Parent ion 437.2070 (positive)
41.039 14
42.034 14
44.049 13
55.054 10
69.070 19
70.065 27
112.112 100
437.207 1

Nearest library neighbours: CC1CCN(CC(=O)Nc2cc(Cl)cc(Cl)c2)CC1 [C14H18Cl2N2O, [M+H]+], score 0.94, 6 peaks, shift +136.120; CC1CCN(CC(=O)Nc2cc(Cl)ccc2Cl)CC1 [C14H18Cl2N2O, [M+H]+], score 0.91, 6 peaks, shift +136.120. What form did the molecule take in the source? [M+H]+. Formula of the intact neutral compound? C25H28N2O5. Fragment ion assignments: 112.112 C7H14N+; 70.065 C4H8N+; 69.070 C5H9+. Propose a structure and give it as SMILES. COc1ccc(-c2c(NC(=O)CN3CCC(C)CC3)oc3ccccc3c2=O)cc1OC. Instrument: Orbitrap ID-X, MSn scans merged into one pseudo-MS2. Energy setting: stepped or merged NCE 20/30/40/60.
